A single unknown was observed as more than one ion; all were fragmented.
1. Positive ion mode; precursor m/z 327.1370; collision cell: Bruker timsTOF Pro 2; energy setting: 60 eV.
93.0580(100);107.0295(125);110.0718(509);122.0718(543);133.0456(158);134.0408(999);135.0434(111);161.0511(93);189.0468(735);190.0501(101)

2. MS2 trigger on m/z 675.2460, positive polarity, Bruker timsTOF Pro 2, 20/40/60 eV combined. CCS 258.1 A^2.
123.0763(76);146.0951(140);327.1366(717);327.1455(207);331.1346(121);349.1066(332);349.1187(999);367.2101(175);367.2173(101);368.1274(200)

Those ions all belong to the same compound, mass 326.1297 from 327.1370 as [M+H]+; 326.1284 from 675.2460 as [2M+Na]+.
FORMULA: C16H15FN6O
FRAGMENTS: from the [2M+Na]+ precursor, 349.1187 C16H15FN6NaO+
SMILES: O=C(NCc1nnc2n1CCC2)c1cc(-c2ccc(F)cc2)[nH]n1
